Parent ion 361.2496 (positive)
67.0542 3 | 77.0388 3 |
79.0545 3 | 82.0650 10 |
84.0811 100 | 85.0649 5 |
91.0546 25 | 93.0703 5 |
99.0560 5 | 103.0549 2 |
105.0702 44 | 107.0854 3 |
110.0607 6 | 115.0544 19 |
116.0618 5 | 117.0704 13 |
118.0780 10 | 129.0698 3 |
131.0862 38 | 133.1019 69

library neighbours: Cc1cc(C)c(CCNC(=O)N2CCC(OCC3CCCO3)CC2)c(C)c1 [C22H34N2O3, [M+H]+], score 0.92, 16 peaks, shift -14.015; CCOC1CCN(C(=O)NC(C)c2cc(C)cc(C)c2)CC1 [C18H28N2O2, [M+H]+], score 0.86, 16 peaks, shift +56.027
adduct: [M+H]+
formula: C21H32N2O3
precursor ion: C21H33N2O3+
smiles: Cc1cccc(C)c1CCNC(=O)N1CCC(OCC2CCCO2)CC1
instrument: Bruker timsTOF Pro 2
collision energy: 60 eV
ccs: 184.3
